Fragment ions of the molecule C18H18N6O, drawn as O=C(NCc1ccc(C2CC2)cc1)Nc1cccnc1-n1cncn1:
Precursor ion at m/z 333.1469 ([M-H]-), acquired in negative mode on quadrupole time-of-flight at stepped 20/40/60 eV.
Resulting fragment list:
106.0401	9	C5H4N3-
133.0517	100
160.0629	94	C7H6N5-
333.1466	5	C18H17N6O-
